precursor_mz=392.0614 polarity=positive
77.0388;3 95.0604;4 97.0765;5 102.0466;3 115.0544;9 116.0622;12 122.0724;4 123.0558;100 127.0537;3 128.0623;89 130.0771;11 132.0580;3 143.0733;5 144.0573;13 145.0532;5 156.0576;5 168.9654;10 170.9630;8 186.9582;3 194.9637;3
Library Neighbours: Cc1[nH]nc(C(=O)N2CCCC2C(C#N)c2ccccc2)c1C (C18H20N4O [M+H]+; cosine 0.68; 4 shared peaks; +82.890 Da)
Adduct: [M+H]+
Formula: C17H18BrN3O3
Fragments: 168.9654 C7H6Br+, 144.0573 C8H6N3+, 143.0733 C10H9N+, 130.0771 C10H10+, 128.0623 C10H8+, 123.0558 C6H7N2O+, 116.0622 C9H8+, 115.0544 C9H7+
Diagnostic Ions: 77.0388 = phenyl
Groups: carboxylic acid; amide; benzene ring; pyrrolidine; pyrazole; aryl bromide
Smiles: Cn1nc(C)cc1C(=O)N1CC(C(=O)O)C(c2ccc(Br)cc2)C1
Instrument: Bruker timsTOF Pro 2
Collision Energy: 60 eV
Ccs: 188.5
